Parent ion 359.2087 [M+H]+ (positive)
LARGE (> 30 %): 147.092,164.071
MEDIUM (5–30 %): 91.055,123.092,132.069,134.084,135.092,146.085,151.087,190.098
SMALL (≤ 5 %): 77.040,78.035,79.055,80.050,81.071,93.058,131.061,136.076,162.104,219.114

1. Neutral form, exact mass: 358.2005
2. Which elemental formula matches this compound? C19H26N4O3
3. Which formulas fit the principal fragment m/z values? 164.071 C9H10NO2+, 147.092 C9H11N2+, 123.092 C7H11N2+
4. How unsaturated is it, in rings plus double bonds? 9
5. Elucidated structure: COC1CC(c2nc(C)c(C)[nH]2)N(C(=O)c2noc3c2CCCCC3)C1
6. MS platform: Bruker timsTOF Pro 2
7. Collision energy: 60 eV
8. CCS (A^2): 190.8
